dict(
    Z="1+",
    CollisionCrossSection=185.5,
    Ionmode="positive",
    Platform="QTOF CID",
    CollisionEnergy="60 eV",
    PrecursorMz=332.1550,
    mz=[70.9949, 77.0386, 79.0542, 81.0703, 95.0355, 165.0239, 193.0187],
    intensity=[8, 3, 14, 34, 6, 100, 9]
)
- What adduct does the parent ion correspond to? [M+H]+
- Composition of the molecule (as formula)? C16H21N5OS
- Structure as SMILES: CC(NC(=O)Cc1csc(-c2nnc[nH]2)n1)C1CC2CCC1C2
